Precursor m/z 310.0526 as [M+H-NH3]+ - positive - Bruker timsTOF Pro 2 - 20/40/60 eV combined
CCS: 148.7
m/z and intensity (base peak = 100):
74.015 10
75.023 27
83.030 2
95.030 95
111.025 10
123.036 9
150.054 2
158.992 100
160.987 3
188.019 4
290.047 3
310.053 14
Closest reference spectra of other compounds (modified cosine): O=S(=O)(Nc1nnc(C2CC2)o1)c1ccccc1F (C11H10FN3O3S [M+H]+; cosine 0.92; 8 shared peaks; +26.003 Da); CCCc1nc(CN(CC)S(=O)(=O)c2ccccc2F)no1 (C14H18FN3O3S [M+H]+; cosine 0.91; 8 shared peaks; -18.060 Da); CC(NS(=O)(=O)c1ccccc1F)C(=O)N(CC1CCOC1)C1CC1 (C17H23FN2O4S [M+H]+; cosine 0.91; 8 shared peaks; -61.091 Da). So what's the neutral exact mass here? 326.0712. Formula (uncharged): C12H14F4N2O2S. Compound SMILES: NC1CCC(C(F)(F)F)N(S(=O)(=O)c2ccccc2F)C1.
